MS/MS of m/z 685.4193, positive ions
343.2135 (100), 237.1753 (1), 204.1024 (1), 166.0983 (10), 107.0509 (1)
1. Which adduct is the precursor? [2M+H]+
2. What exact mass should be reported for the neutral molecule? 342.2056
3. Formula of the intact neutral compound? C19H26N4O2
4. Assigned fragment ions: 343.2135 C19H27N4O2+; 166.0983 C8H12N3O+
5. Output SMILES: CCn1nc(C)c(NC(=O)N2Cc3ccccc3OC(C)(C)C2)c1C
6. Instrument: Bruker timsTOF Pro 2
7. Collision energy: 40 eV
8. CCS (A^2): 267.4
